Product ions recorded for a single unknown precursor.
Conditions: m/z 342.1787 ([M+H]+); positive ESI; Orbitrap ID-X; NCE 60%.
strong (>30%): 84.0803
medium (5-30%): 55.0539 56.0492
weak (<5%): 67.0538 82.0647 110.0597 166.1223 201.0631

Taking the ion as [M+H]+, the neutral mass is 342.1787 - 1.0073 = 341.1714 Da.
Of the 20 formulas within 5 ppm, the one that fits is C17H22F3N3O (-0.2 ppm, RDBE 7).
Assign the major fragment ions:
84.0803 C5H10N+, loss of C12H13F3N2O; tetrahydropyridinium (piperidine type)
56.0492 C3H6N+, loss of C14H17F3N2O
55.0539 C4H7+, loss of C13H16F3N3O
In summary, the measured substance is CN(c1ncccc1C(F)(F)F)C1CCCN(C(=O)CC2CC2)C1, of composition C17H22F3N3O.
